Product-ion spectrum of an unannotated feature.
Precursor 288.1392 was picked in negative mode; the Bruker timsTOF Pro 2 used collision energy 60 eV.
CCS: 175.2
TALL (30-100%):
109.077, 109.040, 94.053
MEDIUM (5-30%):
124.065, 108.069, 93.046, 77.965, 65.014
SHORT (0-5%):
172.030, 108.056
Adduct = [M-H]-
Formula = C12H23N3O3S
Smiles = C(NS(=O)(=O)c1c[nH]c(C(C)C)n1)C(O)(CC)CC
